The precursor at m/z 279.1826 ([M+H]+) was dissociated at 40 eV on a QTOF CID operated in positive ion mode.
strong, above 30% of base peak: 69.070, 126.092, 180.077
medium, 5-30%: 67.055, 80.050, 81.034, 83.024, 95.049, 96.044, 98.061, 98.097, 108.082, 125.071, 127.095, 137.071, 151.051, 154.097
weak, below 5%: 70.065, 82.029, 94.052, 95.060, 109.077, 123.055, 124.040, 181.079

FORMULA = C14H22N4O2
SMILES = Cc1noc(C2CCN(C(=O)N(C)C3CCCC3)C2)n1
